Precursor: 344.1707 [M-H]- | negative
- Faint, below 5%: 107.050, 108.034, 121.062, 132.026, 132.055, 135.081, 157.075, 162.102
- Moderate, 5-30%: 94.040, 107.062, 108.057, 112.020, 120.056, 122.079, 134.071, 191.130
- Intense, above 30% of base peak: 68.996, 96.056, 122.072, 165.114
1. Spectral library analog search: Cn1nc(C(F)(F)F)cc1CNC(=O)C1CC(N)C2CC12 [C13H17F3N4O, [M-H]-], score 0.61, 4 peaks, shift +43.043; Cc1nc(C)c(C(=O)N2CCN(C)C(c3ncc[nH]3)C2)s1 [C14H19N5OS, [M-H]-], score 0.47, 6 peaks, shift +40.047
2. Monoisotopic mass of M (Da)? 345.1776
3. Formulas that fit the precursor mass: C10H28N5O6P (+0.7 ppm), C15H22F3N5O (+1.0 ppm), C13H27N7S2 (+3.0 ppm); 39 CHNOPSFCl formulas within 10 ppm
4. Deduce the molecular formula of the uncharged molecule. C15H22F3N5O
5. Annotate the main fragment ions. 191.130 C10H15N4-, 165.114 C8H13N4-, 122.072 C6H8N3-, 96.056 C4H6N3-, 68.996 CF3-
6. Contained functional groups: urea; piperidine; trifluoromethyl
7. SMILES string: CCC(NC(=O)N1CCCC(c2nnc3n2CCC3)C1)C(F)(F)F
8. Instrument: Bruker timsTOF Pro 2
9. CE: 60 eV
10. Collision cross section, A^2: 175.9
